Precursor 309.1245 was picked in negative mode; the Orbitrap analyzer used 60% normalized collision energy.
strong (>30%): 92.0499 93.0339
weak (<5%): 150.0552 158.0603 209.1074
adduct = [M-H]-
precursor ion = C18H17N2O3-
formula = C18H18N2O3
groups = amide; lactam; benzene ring
smiles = C1(NC(=O)COc2ccccc2)CC(=O)N(c2ccccc2)C1
name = N-(5-oxo-1-phenylpyrrolidin-3-yl)-2-phenoxyacetamide
